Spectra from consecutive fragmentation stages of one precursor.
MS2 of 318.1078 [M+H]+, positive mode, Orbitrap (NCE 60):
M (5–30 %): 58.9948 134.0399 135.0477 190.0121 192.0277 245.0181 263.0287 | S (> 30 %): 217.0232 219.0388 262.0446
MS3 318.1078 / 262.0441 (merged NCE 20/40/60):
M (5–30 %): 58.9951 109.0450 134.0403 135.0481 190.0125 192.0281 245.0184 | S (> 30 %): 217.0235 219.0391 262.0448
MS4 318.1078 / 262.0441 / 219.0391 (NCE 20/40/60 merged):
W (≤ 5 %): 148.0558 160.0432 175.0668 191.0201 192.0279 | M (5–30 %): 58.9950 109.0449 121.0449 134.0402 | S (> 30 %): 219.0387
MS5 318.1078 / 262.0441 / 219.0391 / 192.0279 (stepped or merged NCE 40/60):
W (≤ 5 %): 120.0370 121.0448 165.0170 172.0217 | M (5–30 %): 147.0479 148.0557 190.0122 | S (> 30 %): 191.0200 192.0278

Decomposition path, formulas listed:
C16H17FN3OS+, minus C4H8 gives C12H9FN3OS+, minus CHNO gives C11H8FN2S+, minus CHN gives C10H7FNS+
FORMULA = C16H16FN3OS
SMILES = CC(C)(C)NC(=O)c1csc2nc(-c3ccc(F)cc3)cn12
